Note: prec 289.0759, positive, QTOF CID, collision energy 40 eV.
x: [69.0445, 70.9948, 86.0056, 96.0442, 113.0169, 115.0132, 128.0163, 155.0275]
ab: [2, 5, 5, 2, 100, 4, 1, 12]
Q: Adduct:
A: [M+H]+
Q: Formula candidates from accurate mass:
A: C13H12N4O2S (+1.8 ppm), C10H11ClF2N6 (-5.4 ppm), C12H16O6S (+6.5 ppm), C10H18F2O3S2 (+7.2 ppm), C8H18FN2O4PS (-7.9 ppm); 48 CHNOPSFCl formulas within 10 ppm
Q: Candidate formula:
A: C13H12N4O2S
Q: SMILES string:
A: c1(Cn2ccc(C)c(C#N)c2=O)csc(NC(C)=O)n1
